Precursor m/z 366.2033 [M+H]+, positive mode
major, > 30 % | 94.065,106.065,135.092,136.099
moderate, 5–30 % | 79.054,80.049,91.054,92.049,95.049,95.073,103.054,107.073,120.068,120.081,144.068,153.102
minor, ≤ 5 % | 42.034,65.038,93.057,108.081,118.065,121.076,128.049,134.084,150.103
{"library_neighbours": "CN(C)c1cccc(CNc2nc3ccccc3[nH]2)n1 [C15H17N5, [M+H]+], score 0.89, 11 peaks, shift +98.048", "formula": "C19H23N7O", "fragments": "136.099 C8H12N2+, 106.065 C7H8N+, 94.065 C6H8N+", "groups": "amide; benzene ring; pyridine", "smiles": "Cc1nnnn1C(Cc1ccccc1)C(=O)NCc1cccc(N(C)C)n1", "instrument": "Orbitrap ID-X", "collision_energy": "60% (normalized)"}
